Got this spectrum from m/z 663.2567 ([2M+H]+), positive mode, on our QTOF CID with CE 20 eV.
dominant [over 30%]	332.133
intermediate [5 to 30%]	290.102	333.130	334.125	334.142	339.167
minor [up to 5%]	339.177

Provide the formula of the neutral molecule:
C18H21NO3S
Index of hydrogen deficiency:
9
